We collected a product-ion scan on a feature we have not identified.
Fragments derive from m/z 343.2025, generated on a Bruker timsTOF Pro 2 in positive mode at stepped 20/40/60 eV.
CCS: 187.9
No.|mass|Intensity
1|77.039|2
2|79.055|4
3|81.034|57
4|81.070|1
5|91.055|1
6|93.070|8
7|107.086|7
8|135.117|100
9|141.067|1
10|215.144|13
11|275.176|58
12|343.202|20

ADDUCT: [M+H]+
NEUTRAL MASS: 342.1943
PRECURSOR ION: C20H27N2O3+
FRAGMENTS: 275.176 C16H23N2O2+; 135.117 C10H15+; 81.034 C5H5O+
FORMULA: C20H26N2O3
RDBE: 9
GROUPS: amide, lactam, furan
SMILES: O=C(NC12CC3CC(CC(C3)C1)C2)C1CC(=O)N(Cc2ccco2)C1
